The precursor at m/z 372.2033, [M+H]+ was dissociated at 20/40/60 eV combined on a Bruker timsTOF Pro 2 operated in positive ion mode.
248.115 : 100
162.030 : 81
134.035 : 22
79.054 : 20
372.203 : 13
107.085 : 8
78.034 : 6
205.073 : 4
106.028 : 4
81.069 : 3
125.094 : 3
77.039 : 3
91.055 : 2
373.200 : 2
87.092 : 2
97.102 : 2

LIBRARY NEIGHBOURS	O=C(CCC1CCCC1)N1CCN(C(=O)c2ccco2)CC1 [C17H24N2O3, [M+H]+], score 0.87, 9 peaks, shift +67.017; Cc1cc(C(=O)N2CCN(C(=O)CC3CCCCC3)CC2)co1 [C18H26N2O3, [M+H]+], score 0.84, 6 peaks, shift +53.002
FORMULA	C19H25N5O3
FRAGMENTS	248.115 C11H14N5O2+; 205.073 C9H9N4O2+; 162.030 C7H4N3O2+; 134.035 C6H4N3O+; 107.085 C8H11+; 106.028 C6H4NO+; 79.054 C6H7+; 78.034 C5H4N+
SMILES	O=C(CCC1CCCC1)N1CCN(C(=O)c2ccc3n[nH]c(=O)n3c2)CC1
